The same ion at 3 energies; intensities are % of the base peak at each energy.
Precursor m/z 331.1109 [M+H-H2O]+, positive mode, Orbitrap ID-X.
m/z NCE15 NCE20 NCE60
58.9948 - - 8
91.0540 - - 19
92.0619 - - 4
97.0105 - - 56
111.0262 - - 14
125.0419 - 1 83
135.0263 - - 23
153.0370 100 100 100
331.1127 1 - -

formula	C17H20N2O4S
class	Thiophenes / Thiophene carboxylic acids and derivatives
smiles	N(NC(=O)C1C2C=CC(C2)C1C(=O)O)C(=O)c1csc(C)c1CC
